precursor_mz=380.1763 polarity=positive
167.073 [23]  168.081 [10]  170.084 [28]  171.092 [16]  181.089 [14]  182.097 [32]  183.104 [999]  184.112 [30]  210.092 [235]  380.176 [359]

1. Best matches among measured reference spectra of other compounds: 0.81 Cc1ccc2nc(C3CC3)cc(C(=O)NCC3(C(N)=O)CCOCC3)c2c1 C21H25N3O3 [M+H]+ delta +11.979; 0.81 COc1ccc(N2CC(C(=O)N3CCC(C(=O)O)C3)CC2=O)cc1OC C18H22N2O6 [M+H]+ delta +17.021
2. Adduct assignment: [M+H]+
3. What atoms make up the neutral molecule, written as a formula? C25H21N3O
4. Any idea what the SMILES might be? Cc1cc(-c2ccc(CC(=O)Nc3ccc(-c4cccnc4)cc3)cc2)ccn1
5. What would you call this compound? Wnt-C59
6. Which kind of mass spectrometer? Orbitrap ID-X
7. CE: stepped or merged NCE 20/60
